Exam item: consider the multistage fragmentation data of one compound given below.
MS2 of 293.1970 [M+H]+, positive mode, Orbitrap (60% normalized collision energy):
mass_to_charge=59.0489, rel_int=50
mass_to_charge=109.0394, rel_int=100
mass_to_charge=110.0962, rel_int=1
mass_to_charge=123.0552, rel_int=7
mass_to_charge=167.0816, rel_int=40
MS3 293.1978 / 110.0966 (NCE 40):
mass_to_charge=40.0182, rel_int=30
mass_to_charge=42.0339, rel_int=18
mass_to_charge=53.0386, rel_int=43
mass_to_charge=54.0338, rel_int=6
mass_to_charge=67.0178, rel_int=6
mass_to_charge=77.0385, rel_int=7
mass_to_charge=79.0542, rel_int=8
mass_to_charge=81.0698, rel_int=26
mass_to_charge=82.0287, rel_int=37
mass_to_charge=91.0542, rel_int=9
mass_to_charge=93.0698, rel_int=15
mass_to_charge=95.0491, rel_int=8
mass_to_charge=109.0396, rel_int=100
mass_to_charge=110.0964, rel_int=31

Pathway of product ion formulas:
C15H25N4O2+, minus C8H13N3O2 gives C7H12N+
Q: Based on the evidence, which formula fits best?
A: C15H24N4O2
Q: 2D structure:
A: COCCn1ncc(C(=O)N2CC3CCCC3(N)C2)c1C
